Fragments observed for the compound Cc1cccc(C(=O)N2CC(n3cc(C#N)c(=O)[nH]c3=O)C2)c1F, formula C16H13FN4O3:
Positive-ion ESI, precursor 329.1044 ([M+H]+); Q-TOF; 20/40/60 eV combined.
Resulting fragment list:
strong (>30%): 109.0452 137.0402
medium (5-30%): 83.0291 194.0563 329.1052
weak (<5%): 89.0388 95.0240 138.0293
